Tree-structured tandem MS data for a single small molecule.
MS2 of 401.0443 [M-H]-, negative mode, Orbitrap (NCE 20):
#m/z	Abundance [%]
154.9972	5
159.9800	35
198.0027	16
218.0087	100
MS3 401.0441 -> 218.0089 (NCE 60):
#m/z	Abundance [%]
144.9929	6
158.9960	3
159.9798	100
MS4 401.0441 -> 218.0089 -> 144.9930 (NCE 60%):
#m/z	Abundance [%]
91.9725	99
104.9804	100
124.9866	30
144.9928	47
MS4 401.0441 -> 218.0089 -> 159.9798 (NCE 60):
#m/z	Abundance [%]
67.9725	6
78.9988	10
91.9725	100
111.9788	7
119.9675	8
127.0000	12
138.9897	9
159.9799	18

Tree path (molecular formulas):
C16H15F2N2O4S2- -(C8H9NO2S)-> C8H6F2NO2S- -(C2H3NO2)-> C6H3F2S-
C16H15F2N2O4S2- -(C8H9NO2S)-> C8H6F2NO2S- -(C2H4NO)-> C6H2F2OS-
- Which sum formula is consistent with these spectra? C16H16F2N2O4S2
- What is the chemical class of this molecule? Benzenoids > Benzene and substituted derivatives > Benzenesulfonamides
- Compound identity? PEPA
- Give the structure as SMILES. NC(=O)COc1c(F)cc(SCCNS(=O)(=O)c2ccccc2)cc1F
